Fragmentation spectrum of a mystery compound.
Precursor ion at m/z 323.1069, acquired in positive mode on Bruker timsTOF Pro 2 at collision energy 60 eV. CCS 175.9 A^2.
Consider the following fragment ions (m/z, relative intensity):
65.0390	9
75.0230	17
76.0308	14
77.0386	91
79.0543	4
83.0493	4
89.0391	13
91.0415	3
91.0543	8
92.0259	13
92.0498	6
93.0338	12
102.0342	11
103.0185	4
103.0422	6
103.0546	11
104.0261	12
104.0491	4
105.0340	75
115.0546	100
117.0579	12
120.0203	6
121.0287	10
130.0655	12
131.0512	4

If [M+H]+ is correct, the neutral compound is 323.1069 - 1.0073 = 322.0996 Da.
formula_candidates=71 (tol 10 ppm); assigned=C15H18N2O4S; error=+2.8 ppm; rdbe=8
Given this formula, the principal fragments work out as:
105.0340 C7H5O+, loss of C8H14N2O3S; benzoyl
92.0259 C6H4O+, loss of C9H15N2O3S
77.0386 C6H5+, loss of C9H14N2O4S; phenyl
76.0308 C6H4+, loss of C9H15N2O4S
75.0230 C6H3+, loss of C9H16N2O4S
Substructures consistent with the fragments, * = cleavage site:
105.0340 *C(=O)c1cccc(*)c1
77.0386 *c1cccc(*)c1
76.0308 *c1cccc(*)c1
75.0230 *c1cccc(*)c1
Output: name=3-{3-oxa-6-azabicyclo[3.1.1]heptane-6-carbonyl}-N-(prop-2-en-1-yl)benzene-1-sulfonamide; formula=C15H18N2O4S; smiles=C(C=C)NS(=O)(=O)c1cccc(C(=O)N2C3COCC2C3)c1
